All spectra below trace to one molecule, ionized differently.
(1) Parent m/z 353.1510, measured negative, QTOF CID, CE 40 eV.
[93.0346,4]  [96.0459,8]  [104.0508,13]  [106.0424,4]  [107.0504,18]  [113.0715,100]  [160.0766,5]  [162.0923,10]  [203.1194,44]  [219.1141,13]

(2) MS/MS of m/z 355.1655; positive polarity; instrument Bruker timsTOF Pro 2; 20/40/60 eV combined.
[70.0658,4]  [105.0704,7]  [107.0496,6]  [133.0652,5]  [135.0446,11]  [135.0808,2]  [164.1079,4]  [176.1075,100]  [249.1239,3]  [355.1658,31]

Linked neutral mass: 354.1583 from 353.1510 as [M-H]-, 354.1582 from 355.1655 as [M+H]+
{"formula": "C20H22N2O4", "fragments": "from the [M-H]- precursor, 219.1141 C12H15N2O2-; 203.1194 C12H15N2O-; 113.0715 C5H9N2O-; 107.0504 C7H7O-; 104.0508 C7H6N-", "smiles": "CC(C(=O)NCc1ccc(C(=O)O)cc1)N1CCOc2ccccc2C1"}
